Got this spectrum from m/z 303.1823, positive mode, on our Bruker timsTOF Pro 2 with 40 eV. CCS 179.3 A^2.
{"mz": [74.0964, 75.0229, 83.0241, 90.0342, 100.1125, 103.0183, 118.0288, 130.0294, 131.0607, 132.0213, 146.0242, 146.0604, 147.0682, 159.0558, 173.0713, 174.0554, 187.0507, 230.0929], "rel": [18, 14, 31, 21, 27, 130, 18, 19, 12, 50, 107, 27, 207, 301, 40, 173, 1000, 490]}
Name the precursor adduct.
[M+H]+
Identify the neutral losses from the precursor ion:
C4H11N (diethylamine) to 230.0929
Anyone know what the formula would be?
C16H22N4O2
Top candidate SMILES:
CCN(CC)CCNC(=O)c1ccc(-c2nc(C)no2)cc1
